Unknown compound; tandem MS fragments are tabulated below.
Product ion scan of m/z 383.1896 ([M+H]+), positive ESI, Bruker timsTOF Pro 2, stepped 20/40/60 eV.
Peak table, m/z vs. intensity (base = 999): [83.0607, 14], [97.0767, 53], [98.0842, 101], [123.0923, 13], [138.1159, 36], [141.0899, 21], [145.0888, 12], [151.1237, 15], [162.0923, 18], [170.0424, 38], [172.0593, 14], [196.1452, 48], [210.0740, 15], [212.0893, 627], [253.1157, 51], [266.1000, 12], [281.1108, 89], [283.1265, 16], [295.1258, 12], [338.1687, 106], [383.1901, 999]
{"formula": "C18H24F2N4O3", "smiles": "NC(=O)CN1CCN(C2CCCN(c3ccc(OC(F)F)cc3)C2=O)CC1", "name": "2-(4-{1-[4-(difluoromethoxy)phenyl]-2-oxopiperidin-3-yl}piperazin-1-yl)acetamide"}
